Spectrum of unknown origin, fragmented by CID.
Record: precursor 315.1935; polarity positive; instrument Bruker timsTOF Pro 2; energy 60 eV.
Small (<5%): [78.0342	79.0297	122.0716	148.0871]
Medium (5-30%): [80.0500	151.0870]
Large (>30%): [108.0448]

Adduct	[M+H]+
Fragments	151.0870 C8H11N2O+; 122.0716 C6H8N3+; 108.0448 C6H6NO+; 80.0500 C5H6N+
Formula	C16H22N6O
Name	1-methyl-N-{2-[4-(pyrimidin-2-yl)piperazin-1-yl]ethyl}-1H-pyrrole-2-carboxamide
Smiles	c1cc(C(=O)NCCN2CCN(c3ncccn3)CC2)n(C)c1
